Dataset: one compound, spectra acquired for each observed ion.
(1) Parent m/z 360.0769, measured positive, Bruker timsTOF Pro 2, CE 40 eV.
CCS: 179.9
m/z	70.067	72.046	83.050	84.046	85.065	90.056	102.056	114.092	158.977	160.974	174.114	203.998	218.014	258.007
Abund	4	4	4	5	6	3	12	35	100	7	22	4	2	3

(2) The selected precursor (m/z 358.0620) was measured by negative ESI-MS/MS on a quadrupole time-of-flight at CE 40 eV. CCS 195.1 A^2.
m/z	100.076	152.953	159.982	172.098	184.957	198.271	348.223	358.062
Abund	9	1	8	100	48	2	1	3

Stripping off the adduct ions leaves 359.0696 from 360.0769 as [M+H]+, 359.0693 from 358.0620 as [M-H]-.
What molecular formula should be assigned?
C16H19Cl2NO4
Which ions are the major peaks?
from the [M-H]- precursor, 184.957 C8H3Cl2O-; 172.098 C8H14NO3-; 100.076 C5H10NO-
Elucidated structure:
O=C(O)CCN(C(=O)Cc1ccc(Cl)c(Cl)c1)C1CCOCC1
